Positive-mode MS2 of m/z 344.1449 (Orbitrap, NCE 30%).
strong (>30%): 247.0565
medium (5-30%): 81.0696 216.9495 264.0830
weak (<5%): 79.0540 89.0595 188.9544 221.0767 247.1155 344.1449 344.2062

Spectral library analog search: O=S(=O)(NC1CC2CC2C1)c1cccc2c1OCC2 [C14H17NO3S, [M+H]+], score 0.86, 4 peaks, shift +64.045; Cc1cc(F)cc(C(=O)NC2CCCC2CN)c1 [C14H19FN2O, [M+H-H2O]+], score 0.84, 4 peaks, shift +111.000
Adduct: [M+H-H2O]+
Which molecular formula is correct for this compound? C20H21F2NO3
Tentative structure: COc1ccc(-c2ccc(C(=O)NCCC3(O)CCC3)c(F)c2)c(F)c1
Identify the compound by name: 2',3-difluoro-N-[2-(1-hydroxycyclobutyl)ethyl]-4'-methoxy-[1,1'-biphenyl]-4-carboxamide
